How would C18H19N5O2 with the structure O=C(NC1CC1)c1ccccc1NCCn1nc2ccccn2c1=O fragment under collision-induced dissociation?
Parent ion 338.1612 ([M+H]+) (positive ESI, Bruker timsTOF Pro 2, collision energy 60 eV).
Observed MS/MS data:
- above 30% of base peak: 78.0341 89.0389 [C7H5+] 116.0499 [C8H6N+] 129.0577 [C9H7N+]
- 5-30%: 77.0388 [C6H5+] 91.0545 [C7H7+] 93.0450 104.0258 [C5H2N3+] 104.0499 [C7H6N+] 105.0330 [C7H5O+] 105.0477 106.0652 [C7H8N+] 107.0611 [C6H7N2+] 131.0607 [C8H7N2+] 132.0445 [C8H6NO+] 134.0605 [C8H8NO+] 136.0509 [C6H6N3O+] 144.0447 [C9H6NO+] 146.0597 [C9H8NO+] 160.0537
CCS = 183.5
